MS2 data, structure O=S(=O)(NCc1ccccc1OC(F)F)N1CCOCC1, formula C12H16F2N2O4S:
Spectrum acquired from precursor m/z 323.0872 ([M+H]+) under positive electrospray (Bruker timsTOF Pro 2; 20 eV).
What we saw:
84.0445|3 [C4H6NO+]; 107.0495|3 [C7H7O+]; 109.0449|8 [C7H6F+]; 134.0604|12 [C8H8NO+]; 150.0223|5 [C4H8NO3S+]; 157.0464|100 [C8H7F2O+]; 256.0632|2 [C11H14NO4S+]; 283.0748|15 [C12H15N2O4S+].
Ion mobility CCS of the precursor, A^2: 157.5
